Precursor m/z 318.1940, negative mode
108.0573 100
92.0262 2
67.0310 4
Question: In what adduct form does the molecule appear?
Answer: [M-H]-
Question: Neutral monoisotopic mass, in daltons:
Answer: 319.2008
Question: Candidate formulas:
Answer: C16H25N5O2 (+1.4 ppm), C14H30N3O3P (-3.8 ppm), C11H26ClN9 (+4.1 ppm), C15H30ClN3O2 (-4.3 ppm); 12 CHNOPSFCl formulas within 10 ppm
Question: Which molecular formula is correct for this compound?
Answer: C16H25N5O2
Question: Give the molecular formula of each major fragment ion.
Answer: 108.0573 C5H6N3-, 67.0310 C3H3N2-
Question: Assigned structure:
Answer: Cc1nccc(NC(=O)NC2CCN(C(=O)CC(C)C)CC2)n1
Question: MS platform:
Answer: Bruker timsTOF Pro 2
Question: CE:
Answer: 60 eV
Question: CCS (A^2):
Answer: 187.1
